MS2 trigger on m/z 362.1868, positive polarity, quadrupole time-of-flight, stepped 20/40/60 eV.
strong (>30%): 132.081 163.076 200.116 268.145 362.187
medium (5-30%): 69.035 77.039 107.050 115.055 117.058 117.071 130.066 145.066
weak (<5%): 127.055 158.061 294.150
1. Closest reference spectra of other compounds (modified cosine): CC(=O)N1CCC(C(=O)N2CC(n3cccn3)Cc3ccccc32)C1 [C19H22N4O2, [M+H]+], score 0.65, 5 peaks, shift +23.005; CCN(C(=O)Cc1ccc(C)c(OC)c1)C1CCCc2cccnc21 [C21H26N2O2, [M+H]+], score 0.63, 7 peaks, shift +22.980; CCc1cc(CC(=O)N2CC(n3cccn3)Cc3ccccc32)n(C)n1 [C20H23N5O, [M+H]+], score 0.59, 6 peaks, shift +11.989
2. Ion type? [M+H]+
3. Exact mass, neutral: 361.1790
4. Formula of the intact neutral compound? C22H23N3O2
5. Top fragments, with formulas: 268.145 C16H18N3O+; 163.076 C10H11O2+; 132.081 C9H10N+
6. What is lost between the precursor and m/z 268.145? C6H6O
7. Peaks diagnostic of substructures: 77.039 = phenyl
8. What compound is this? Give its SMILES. O=C(CCCOc1ccccc1)N1CC(n2cccn2)Cc2ccccc21
